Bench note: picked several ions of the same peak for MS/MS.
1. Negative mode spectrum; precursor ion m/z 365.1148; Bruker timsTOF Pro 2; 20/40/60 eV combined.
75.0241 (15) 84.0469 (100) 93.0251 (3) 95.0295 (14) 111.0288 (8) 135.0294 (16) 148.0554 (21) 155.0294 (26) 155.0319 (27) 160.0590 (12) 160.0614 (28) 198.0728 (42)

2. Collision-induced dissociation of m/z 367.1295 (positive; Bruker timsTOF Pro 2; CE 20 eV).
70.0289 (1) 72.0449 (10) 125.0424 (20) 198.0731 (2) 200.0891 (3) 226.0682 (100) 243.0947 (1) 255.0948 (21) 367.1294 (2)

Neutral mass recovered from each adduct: 366.1221 from 365.1148 as [M-H]-; 366.1222 from 367.1295 as [M+H]+.
1. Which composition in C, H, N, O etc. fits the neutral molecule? C18H20F2N2O2S
2. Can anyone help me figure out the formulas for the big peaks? from the [M-H]- precursor, 155.0319 C8H5F2O-; 148.0554 C9H7FN-; 95.0295 C6H4F-; 84.0469 C4H6NO-; 75.0241 C6H3-
3. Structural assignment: CCc1ccc(CNC(=O)N2CCOC(c3ccc(F)cc3F)C2)s1
